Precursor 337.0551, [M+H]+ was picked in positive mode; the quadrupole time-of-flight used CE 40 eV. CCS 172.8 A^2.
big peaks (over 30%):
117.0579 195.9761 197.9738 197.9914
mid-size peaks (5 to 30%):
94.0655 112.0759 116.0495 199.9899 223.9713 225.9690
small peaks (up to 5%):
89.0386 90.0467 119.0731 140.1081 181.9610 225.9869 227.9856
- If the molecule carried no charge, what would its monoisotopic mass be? 336.0473
- Assignment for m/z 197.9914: C8H9BrN+
- Suggest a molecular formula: C15H17BrN2O2
- RDBE: 8
- What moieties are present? amide, alcohol, pyridine, pyrrolidine, aryl bromide
- Predicted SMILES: O=C(N1CC(O)C2(CC2)C1)C1(c2cncc(Br)c2)CC1
- Proper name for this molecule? 5-[1-(5-bromopyridin-3-yl)cyclopropanecarbonyl]-5-azaspiro[2.4]heptan-7-ol
